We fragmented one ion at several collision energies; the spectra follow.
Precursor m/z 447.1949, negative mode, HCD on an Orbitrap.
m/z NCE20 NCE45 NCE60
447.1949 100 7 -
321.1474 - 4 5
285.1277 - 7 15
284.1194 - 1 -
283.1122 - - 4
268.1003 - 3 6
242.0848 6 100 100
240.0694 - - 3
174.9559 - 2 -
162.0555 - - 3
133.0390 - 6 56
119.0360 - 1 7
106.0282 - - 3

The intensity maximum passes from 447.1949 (C24H24FN6O2-) at low energy to 242.0848 (C12H9FN5-) at high energy.
adduct: [M-H]-
formula: C24H25FN6O2
smiles: c1cc(C(=O)NCCn2ncc3c(NCc4ccc(F)cc4)ncnc32)ccc1OC(C)C
